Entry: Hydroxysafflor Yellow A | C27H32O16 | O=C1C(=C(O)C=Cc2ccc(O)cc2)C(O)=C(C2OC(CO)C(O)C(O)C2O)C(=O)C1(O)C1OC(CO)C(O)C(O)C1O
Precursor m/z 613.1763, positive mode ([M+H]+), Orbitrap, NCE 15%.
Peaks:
147.044[39]
211.024[31] (C9H7O6+)
289.073[29] (C15H13O6+)
301.072[30] (C16H13O6+)
313.066[46]
331.082[98] (C17H15O7+)
355.082[36] (C19H15O7+)
397.093[15] (C21H17O8+)
415.104[23] (C21H19O9+)
433.115[82] (C21H21O10+)
451.125[100] (C21H23O11+)
